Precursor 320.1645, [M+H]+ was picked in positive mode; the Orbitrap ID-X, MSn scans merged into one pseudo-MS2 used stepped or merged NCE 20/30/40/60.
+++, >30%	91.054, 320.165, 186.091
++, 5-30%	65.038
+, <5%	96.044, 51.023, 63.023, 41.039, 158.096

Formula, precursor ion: C21H22NO2+. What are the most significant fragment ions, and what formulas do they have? 186.091 C12H12NO+; 91.054 C7H7+; 65.038 C5H5+. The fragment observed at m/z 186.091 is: C12H12NO+. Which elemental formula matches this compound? C21H21NO2. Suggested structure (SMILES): COc1cccc(C2CC3C(=O)C=CC2N3Cc2ccccc2)c1.
